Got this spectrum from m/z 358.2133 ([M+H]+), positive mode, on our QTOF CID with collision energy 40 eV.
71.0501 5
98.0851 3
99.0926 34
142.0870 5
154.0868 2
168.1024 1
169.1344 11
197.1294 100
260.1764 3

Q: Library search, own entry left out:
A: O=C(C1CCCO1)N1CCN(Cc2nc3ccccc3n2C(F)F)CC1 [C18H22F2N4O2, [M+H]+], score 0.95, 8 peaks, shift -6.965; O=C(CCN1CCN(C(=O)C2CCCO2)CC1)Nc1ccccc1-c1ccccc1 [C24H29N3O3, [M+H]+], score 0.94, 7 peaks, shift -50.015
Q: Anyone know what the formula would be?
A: C20H27N3O3
Q: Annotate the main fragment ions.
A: 197.1294 C10H17N2O2+, 169.1344 C9H17N2O+, 142.0870 C7H12NO2+, 99.0926 C5H11N2+, 71.0501 C4H7O+
Q: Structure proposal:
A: O=C(CN1CCN(C(=O)C2CCCO2)CC1)N1CCc2ccccc2C1
